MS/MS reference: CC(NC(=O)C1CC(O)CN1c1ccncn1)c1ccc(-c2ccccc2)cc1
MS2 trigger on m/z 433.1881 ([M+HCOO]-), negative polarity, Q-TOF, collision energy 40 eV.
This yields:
94.0357:33 136.0499:77[C6H6N3O-] 146.0716:999[C8H8N3-] 278.1180:145[C18H16NO2-] 387.1832:90[C23H23N4O2-]
Ion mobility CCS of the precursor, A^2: 210.9
